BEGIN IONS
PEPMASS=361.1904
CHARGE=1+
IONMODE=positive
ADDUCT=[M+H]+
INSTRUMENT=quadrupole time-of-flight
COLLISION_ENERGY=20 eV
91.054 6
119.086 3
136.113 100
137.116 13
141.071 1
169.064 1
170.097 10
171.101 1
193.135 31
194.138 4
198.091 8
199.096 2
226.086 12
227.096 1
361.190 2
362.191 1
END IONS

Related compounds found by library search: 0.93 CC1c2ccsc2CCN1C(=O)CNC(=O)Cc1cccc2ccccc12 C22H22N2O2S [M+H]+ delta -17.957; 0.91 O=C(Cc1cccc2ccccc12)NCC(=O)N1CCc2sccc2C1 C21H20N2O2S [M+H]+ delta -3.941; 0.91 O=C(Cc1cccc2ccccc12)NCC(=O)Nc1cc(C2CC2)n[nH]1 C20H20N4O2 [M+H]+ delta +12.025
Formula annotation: C23H24N2O2
Peaks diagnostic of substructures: 91.054 = benzyl/tropylium
Annotation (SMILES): O=C(CNC(=O)Cc1cccc2ccccc12)NCCCc1ccccc1
Identify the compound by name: 2-[2-(naphthalen-1-yl)acetamido]-N-(3-phenylpropyl)acetamide
